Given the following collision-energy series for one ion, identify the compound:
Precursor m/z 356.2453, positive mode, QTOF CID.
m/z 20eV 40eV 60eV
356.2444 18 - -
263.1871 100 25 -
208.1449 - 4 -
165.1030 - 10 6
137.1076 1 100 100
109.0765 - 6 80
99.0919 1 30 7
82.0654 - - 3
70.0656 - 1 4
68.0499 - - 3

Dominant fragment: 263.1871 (C14H23N4O+) at low energy, 137.1076 (C8H13N2+) at high energy.
1. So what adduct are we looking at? [M+H]+
2. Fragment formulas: 263.1871 C14H23N4O+, 137.1076 C8H13N2+, 109.0765 C6H9N2+, 99.0919 C5H11N2+
3. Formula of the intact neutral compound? C20H29N5O
4. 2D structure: CCn1nc(C)c(CC(=O)N2CCN(CCc3ccncc3)CC2)c1C
